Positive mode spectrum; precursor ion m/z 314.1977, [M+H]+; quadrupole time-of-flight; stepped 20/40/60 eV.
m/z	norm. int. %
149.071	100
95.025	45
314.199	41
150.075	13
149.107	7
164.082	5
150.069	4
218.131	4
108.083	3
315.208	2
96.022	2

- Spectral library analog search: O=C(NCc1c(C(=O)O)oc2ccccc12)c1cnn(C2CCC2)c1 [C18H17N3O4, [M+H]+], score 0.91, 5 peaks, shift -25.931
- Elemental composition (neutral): C17H23N5O
- Precursor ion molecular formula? C17H24N5O+
- Annotate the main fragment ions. 218.131 C12H16N3O+, 164.082 C8H10N3O+, 150.069 C7H8N3O+, 149.107 C9H13N2+, 149.071 C8H9N2O+, 95.025 C4H3N2O+
- Which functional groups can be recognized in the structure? amide, pyrrolidine, pyrazole
- Structure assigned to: 4-[1-(1-cyclobutyl-1H-pyrazole-4-carbonyl)pyrrolidin-2-yl]-1,3-dimethyl-1H-pyrazole
- Write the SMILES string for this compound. Cc1nn(C)cc1C1CCCN1C(=O)c1cnn(C2CCC2)c1
